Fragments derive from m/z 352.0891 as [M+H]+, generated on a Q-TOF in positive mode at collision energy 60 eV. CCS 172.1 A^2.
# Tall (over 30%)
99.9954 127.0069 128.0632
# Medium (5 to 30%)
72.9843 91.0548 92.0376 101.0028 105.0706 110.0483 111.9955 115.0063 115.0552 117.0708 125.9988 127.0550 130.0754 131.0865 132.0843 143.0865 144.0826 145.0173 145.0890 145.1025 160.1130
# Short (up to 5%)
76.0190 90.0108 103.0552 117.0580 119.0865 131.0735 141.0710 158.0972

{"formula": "C16H18ClN3O2S", "smiles": "Cc1ccccc1C1CCN(S(=O)(=O)c2cc(Cl)cnc2N)C1"}
